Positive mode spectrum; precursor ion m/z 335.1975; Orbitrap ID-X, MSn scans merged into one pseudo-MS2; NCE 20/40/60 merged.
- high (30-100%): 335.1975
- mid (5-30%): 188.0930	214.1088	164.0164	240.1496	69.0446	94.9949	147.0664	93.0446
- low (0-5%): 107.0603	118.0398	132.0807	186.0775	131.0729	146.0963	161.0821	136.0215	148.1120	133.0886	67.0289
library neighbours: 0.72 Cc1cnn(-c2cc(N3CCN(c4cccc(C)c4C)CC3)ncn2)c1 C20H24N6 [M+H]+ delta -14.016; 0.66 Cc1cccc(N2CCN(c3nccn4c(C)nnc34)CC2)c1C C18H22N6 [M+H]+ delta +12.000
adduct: [M+H]+
candidate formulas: C11H23F5N6 (-0.6 ppm), C19H22N6 (-1.1 ppm), C18H26N2O4 (+2.9 ppm); 12 CHNOPSFCl formulas within 5 ppm
formula: C19H22N6
fragments: 214.1088 C11H12N5+; 188.0930 C9H10N5+; 69.0446 C3H5N2+
smiles: Cc1ccc(C)cc1N1CCN(c2cc(-n3ccnc3)ncn2)CC1
